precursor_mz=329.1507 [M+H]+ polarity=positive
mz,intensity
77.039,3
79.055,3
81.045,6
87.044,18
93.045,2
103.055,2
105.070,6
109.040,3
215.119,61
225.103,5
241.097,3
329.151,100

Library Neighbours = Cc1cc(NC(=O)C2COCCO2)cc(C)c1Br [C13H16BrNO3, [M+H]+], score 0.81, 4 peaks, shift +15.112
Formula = C18H20N2O4
Fragments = 225.103 C14H13N2O+, 215.119 C13H15N2O+, 105.070 C8H9+, 87.044 C4H7O2+, 81.045 C4H5N2+, 79.055 C6H7+, 77.039 C6H5+
Diagnostic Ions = 77.039 = phenyl
Smiles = Cc1cccc(Oc2ncccc2NC(=O)C2COCCO2)c1C
Instrument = Bruker timsTOF Pro 2
Collision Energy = stepped 20/40/60 eV
Ccs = 181.5
